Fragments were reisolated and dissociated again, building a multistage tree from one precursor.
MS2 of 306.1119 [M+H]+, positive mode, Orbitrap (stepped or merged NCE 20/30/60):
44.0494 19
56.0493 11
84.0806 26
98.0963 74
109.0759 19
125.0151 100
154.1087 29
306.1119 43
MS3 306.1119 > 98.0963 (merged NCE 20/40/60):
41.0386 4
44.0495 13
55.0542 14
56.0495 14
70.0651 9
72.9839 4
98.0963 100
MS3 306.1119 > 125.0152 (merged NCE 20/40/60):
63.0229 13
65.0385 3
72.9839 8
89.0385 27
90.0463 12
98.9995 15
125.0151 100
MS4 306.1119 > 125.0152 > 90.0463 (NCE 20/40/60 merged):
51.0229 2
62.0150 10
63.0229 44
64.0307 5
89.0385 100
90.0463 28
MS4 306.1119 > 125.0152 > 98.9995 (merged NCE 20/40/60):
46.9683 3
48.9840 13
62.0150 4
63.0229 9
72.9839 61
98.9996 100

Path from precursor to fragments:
C14H17ClN5O+ -(C8H5ClN4O)-> C6H12N+
C14H17ClN5O+ -(C7H11N5O)-> C7H6Cl+ -(Cl)-> C7H6+
C14H17ClN5O+ -(C7H11N5O)-> C7H6Cl+ -(C2H2)-> C5H4Cl+
1. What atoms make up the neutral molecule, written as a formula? C14H16ClN5O
2. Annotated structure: O=C(Cc1cccc(Cl)c1)N1CCCC(c2nn[nH]n2)C1
